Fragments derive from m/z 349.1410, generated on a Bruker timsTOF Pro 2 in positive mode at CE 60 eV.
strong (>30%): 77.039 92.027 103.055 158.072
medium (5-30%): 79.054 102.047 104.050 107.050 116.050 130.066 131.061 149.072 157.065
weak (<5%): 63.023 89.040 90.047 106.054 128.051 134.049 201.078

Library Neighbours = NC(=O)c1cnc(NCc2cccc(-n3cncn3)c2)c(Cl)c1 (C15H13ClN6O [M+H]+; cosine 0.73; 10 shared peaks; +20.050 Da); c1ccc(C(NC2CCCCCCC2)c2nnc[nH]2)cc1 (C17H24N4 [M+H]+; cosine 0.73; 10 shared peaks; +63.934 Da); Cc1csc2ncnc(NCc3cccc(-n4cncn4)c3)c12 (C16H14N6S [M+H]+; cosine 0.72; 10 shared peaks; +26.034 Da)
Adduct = [M+H]+
Formula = C18H16N6O2
Fragments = 158.072 C9H8N3+; 149.072 C8H9N2O+; 131.061 C8H7N2+; 107.050 C7H7O+; 104.050 C7H6N+; 89.040 C7H5+; 79.054 C6H7+; 77.039 C6H5+
Diagnostic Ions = 77.039 = phenyl
Smiles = COc1cccc(-c2noc(NCc3cccc(-c4nnc[nH]4)c3)n2)c1
